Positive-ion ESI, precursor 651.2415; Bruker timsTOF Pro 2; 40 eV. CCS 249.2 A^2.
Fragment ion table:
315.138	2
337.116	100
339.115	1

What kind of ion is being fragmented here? [2M+Na]+. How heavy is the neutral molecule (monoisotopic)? 314.1267. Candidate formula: C17H18N2O4. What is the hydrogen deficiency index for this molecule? 10.
